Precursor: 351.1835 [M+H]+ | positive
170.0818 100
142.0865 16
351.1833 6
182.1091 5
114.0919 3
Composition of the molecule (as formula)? C17H23FN4O3
Can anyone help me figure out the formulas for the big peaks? 182.1091 C9H13FN3+, 170.0818 C8H12NO3+, 142.0865 C7H12NO2+
Predicted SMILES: C1CN(c2ncccc2F)CCN1C(=O)CN1CCCCC(O)C1=O
Instrument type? Bruker timsTOF Pro 2
CE: 20 eV
Collision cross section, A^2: 172.2
